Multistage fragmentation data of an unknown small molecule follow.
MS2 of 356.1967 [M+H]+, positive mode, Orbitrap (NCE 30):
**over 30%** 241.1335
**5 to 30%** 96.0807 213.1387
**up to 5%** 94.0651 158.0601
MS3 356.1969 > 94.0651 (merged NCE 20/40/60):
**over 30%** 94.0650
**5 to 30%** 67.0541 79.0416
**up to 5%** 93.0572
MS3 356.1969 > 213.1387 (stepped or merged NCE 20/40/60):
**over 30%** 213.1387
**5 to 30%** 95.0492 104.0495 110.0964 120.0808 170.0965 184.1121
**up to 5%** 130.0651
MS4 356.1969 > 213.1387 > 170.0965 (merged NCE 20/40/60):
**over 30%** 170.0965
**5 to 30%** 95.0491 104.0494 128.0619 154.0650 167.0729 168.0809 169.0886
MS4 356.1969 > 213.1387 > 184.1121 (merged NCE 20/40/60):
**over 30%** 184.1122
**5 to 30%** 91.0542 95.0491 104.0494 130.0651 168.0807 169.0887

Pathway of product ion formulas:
C20H26N3O3+ -(C14H18N2O3)-> C6H8N+
C20H26N3O3+ -(C6H9NO3)-> C14H17N2+ -(C2H5N)-> C12H12N+
C20H26N3O3+ -(C6H9NO3)-> C14H17N2+ -(CH3N)-> C13H14N+
Which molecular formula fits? C20H25N3O3. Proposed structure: o1nc(-c2ccccc2)cc1CN1CCCCC1C(=O)N1CCOCC1.
